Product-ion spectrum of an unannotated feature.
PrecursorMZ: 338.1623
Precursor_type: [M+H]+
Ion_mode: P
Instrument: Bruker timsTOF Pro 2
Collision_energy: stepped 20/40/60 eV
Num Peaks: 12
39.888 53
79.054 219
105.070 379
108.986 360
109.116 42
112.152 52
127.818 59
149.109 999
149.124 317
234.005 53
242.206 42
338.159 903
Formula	C18H19N5O2
Smiles	Cc1ccc(CN2CCC(Nc3ncnc4onc(C)c34)C2=O)cc1
